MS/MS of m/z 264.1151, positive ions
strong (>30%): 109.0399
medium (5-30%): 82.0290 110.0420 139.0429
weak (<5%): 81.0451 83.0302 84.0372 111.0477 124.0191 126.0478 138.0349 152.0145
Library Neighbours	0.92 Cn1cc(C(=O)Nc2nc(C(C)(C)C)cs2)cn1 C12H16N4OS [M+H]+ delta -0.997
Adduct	[M+H]+
Formula	C13H14FN3O2
Fragments	139.0429 C7H6FNO+; 109.0399 C5H5N2O+; 81.0451 C4H5N2+
Groups	amide; methoxy; benzene ring; pyrazole; aryl fluoride
Name	N-(3-fluoro-4-methoxyphenyl)-N,1-dimethyl-1H-pyrazole-4-carboxamide
Smiles	COc1ccc(N(C)C(=O)c2cnn(C)c2)cc1F
Instrument	Bruker timsTOF Pro 2
Collision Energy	60 eV
Ccs	156.7
